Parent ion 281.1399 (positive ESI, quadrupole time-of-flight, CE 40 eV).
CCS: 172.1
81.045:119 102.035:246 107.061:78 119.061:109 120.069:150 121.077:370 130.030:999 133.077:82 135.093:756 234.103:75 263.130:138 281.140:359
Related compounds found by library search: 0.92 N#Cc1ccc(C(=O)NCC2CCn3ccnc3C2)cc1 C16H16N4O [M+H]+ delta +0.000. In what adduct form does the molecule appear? [M+H]+. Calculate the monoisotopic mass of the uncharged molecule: 280.1324. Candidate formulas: C8H18ClFN8 (-0.3 ppm), C16H16N4O (+0.8 ppm), C11H16F4N4 (+5.4 ppm), C15H21ClN2O (-5.8 ppm), C10H21ClN4O3 (+8.6 ppm); 20 CHNOPSFCl formulas within 10 ppm. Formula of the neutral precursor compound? C16H16N4O. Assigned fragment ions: 135.093 C8H11N2+, 130.030 C8H4NO+, 121.077 C7H9N2+, 120.069 C7H8N2+, 102.035 C7H4N+. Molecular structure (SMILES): N#Cc1cccc(C(=O)NCC2CCn3ccnc3C2)c1.
